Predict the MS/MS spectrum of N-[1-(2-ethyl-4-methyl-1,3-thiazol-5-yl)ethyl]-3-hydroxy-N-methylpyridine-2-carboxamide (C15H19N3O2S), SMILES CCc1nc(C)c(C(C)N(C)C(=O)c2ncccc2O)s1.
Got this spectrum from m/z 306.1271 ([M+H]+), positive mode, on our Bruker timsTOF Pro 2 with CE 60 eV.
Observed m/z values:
73.011 [78] 94.029 [247] 100.022 [57] 113.030 [957] 122.024 [24] 128.053 [1000]
139.046 [27] 154.069 [56]
